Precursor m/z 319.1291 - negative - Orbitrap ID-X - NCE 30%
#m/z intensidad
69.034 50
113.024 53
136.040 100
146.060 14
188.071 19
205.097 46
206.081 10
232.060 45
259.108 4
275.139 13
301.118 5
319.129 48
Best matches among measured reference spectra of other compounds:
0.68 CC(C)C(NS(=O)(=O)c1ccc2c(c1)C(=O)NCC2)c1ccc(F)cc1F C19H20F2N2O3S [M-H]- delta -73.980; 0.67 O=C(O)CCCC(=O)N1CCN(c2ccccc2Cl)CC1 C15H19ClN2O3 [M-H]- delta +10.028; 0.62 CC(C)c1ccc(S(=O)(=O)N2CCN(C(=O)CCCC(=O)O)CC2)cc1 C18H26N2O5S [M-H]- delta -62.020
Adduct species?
[M-H]-
exact_mass_neutral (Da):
320.1372
Neutral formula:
C16H20N2O5
Exercise: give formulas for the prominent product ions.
232.060 C12H10NO4-, 205.097 C11H13N2O2-, 188.071 C11H10NO2-, 113.024 C5H5O3-, 69.034 C4H5O-
Propose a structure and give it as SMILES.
N1(C(=O)c2ccccc2NC(=O)CCCC(=O)O)CCOCC1
